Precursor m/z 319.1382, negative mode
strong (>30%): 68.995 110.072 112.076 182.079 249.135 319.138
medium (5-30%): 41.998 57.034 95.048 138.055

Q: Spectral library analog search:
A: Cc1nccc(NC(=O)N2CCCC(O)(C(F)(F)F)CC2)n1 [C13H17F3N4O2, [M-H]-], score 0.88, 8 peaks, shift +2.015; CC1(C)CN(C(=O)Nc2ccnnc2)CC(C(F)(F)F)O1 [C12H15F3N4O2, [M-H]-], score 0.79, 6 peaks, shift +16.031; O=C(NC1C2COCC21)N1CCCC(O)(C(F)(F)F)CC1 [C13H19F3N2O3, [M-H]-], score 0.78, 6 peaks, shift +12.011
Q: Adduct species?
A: [M-H]-
Q: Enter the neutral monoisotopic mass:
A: 320.1460
Q: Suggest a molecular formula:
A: C13H19F3N4O2
Q: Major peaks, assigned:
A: 249.135 C12H17N4O2-; 112.076 C6H10NO-; 110.072 C5H8N3-; 68.995 CF3-; 57.034 C3H5O-
Q: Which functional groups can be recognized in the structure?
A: alcohol; urea; pyrazole; trifluoromethyl
Q: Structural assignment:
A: Cc1cc(NC(=O)N2CCCC(O)(C(F)(F)F)CC2)n(C)n1
Q: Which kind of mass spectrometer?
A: Orbitrap ID-X
Q: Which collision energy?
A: merged NCE 20/30/60
